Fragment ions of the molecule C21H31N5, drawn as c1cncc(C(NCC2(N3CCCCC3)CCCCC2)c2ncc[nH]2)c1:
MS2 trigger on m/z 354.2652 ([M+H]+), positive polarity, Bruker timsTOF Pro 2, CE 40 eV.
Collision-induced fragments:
Dominant [>30%]: 158.0716 [C9H8N3+] | Intermediate [5-30%]: 86.0969 [C5H12N+],95.0858 [C7H11+],112.1125 [C7H14N+],180.1751 [C12H22N+] | Minor [<5%]: 98.0967 [C6H12N+],107.0608 [C6H7N2+],131.0606,160.0875 [C9H10N3+],201.1392 [C13H17N2+]
Collision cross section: 186.8
